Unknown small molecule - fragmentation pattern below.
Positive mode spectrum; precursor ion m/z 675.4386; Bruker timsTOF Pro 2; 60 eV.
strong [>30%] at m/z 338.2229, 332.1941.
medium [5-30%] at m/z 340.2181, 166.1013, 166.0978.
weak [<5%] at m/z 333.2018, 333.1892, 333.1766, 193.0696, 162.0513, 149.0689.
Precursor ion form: [2M+H]+
Which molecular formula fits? C21H27N3O
Proposed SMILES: O=C(NC1(Cc2ccccc2)CCCCC1)C1CCn2ccnc2C1
